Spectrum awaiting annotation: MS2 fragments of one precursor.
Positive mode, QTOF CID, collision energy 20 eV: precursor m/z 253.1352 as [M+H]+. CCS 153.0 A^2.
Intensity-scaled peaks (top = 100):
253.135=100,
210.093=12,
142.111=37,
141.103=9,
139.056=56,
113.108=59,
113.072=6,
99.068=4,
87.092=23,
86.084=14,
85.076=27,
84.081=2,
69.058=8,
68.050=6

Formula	C13H17FN2O2
Groups	amide, secondary amine, benzene ring, piperazine, aryl fluoride
Smiles	O(c1ccccc1F)C(C)C(=O)N1CCNCC1
